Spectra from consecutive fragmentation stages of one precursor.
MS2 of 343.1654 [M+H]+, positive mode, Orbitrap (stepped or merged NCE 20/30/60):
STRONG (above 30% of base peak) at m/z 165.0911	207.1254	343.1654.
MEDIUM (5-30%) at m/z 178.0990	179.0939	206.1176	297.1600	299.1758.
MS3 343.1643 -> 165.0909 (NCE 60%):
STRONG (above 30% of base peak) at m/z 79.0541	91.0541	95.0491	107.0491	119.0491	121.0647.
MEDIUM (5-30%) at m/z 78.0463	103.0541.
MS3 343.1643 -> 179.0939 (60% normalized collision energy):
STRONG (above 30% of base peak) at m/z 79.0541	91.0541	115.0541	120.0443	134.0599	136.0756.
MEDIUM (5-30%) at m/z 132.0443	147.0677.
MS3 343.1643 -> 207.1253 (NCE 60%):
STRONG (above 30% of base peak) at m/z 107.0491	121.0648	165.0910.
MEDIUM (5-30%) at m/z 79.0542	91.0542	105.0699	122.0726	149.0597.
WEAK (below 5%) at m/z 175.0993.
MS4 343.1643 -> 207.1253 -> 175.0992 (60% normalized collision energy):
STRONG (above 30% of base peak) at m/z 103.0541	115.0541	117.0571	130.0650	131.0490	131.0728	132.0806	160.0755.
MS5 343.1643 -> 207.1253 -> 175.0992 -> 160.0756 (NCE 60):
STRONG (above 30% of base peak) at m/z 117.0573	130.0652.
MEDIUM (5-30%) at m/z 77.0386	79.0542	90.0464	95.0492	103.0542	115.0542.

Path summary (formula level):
C19H23N2O4+ -(C9H10N2O2)-> C10H13O2+
C19H23N2O4+ -(C9H10NO2)-> C10H13NO2+
C19H23N2O4+ -(C7H6NO2)-> C12H17NO2+ -(CH4O)-> C11H13NO+ -(CH3)-> C10H10NO+
Assigned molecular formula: C19H22N2O4. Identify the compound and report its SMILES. COc1cc2c(cc1OC)CCN(C(C(=O)O)c1cccnc1)CC2. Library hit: 2-(7,8-dimethoxy-2,3,4,5-tetrahydro-1H-3-benzazepin-3-yl)-2-(pyridin-3-yl)acetic acid.
